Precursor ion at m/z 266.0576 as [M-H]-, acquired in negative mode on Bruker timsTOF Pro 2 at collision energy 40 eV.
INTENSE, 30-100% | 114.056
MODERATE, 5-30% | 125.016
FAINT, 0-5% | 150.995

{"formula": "C13H14ClNO3", "fragments": "125.016 C7H6Cl-, 114.056 C5H8NO2-", "smiles": "O=C(O)C1CCN(C(=O)Cc2ccccc2Cl)C1"}
